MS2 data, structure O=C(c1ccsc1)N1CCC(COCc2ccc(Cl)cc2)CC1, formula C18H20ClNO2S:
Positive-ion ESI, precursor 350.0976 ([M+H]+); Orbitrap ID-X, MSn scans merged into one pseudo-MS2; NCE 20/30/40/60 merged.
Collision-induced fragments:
(63.0228,0.14)[C5H3+] (72.9838,0.09) (82.9948,0.06)[C4H3S+] (89.0384,0.31)[C7H5+] (90.0463,0.13)[C7H6+] (98.9995,0.15) (110.9896,0.36)[C5H3OS+] (125.0150,1.00)[C7H6Cl+] (142.0861,0.07)[C7H12NO2+] (171.0262,0.10) (172.0340,0.04) (199.0211,0.05) (200.0289,0.04) (234.9980,0.11) (350.0975,0.15)[C18H21ClNO2S+]
